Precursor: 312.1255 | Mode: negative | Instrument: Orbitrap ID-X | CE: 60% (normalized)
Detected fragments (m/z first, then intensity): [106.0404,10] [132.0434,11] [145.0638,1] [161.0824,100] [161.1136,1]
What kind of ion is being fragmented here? [M-H]-
Give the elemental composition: C16H16FN5O
Please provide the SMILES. CCc1nc2c(NC(=O)NCc3ccc(F)cc3)cccn2n1
Which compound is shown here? 3-{2-ETHYL-[1,2,4]TRIAZOLO[1,5-A]PYRIDIN-8-YL}-1-[(4-FLUOROPHENYL)METHYL]UREA
